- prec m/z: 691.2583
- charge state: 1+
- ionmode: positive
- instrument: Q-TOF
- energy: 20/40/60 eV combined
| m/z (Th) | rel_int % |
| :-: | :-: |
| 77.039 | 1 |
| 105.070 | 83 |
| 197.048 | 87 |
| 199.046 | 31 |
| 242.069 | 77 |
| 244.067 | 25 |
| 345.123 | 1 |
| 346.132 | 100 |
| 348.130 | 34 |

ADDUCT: [2M+H]+
FORMULA: C18H20ClN3O2
RDBE: 10
SMILES: CC(=O)Nc1ccc(NCC(=O)NC(C)c2ccccc2)c(Cl)c1
